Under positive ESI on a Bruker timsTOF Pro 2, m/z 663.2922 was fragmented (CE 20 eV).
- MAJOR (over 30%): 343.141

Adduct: [2M+Na]+. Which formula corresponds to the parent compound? C15H21ClN6.
